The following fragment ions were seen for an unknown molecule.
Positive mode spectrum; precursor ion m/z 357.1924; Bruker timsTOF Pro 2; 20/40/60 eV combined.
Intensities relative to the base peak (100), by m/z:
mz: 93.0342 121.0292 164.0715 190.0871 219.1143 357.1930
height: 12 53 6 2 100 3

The [M+H]+ assignment implies a neutral mass of 357.1924 - 1.0073 = 356.1851 Da.
We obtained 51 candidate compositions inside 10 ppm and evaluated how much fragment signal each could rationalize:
C19H24N4O3 +0.8 ppm, 100%
C12H24N10OS -1.1 ppm, 100%
C16H25FN4O4 -2.4 ppm, 100%
C14H25ClN8O +3.2 ppm, 100%
C13H25N8O2P +3.7 ppm, 100%
Parsimony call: C19H24N4O3 (+0.8 ppm, RDBE 10) beats C12H24N10OS, which covers the fragments equally but needs more heteroatom kinds.
Consistent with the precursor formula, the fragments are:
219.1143 C12H15N2O2+, loss of C7H10N2O
164.0715 C9H10NO2+, loss of C10H15N3O
121.0292 C7H5O2+, loss of C12H20N4O
93.0342 C6H5O+, loss of C13H20N4O2
Product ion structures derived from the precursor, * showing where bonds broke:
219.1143 *CN1CCN(C(=O)c2cccc(O)c2)CC1
121.0292 *C(=O)c1cccc(O)c1
93.0342 *c1cccc(O)c1
This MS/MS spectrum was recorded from O=C(c1cccc(O)c1)N1CCN(Cc2nc(C3CCCC3)no2)CC1, which has the formula C19H24N4O3.
